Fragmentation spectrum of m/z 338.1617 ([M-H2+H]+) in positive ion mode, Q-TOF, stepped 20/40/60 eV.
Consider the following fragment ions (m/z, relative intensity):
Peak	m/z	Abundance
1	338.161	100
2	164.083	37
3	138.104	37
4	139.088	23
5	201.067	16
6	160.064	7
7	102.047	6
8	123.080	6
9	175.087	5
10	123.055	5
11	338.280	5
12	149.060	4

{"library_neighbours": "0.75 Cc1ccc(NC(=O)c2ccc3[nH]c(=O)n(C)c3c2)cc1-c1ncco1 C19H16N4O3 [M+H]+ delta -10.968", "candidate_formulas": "C12H27Cl2N7 (-1.3 ppm), C18H21N5O2 (+1.6 ppm), C18H29NOS2 (+3.0 ppm), C14H27ClFN3O3 (-7.1 ppm), C11H26N5O5P (+8.6 ppm); 33 CHNOPSFCl formulas within 10 ppm", "formula": "C18H21N5O2", "precursor_ion": "C18H20N5O2+", "fragments": "201.067 C11H9N2O2+; 175.087 C10H11N2O+; 164.083 C8H10N3O+; 138.104 C7H12N3+; 123.055 C6H7N2O+", "smiles": "[nH]1nc(CC)cc1C(=O)N1CCC(n2c(=O)[nH]c3ccccc32)CC1"}
